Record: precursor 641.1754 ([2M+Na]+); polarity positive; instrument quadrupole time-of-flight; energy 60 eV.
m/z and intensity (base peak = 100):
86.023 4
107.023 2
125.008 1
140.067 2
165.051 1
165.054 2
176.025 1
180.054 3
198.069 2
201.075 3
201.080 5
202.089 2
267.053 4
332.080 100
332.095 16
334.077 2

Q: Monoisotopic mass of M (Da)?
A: 309.0925
Q: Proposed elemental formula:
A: C14H13F2N3O3
Q: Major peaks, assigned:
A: 86.023 C3H4NO2+
Q: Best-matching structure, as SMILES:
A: Cc1nc(C(=O)N2CC(O)CC2c2ccc(F)c(F)c2)no1
